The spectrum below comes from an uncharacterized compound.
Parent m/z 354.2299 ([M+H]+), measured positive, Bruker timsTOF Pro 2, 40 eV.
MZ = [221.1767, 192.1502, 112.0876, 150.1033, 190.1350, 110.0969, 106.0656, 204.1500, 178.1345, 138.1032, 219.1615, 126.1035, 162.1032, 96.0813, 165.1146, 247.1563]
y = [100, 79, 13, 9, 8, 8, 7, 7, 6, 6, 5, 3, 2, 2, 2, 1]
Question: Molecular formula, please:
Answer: C20H27N5O
Question: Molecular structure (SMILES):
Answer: CC(C)c1n[nH]c(C2CN(C(=O)c3[nH]ccc3C3CC3)CC2C2CC2)n1
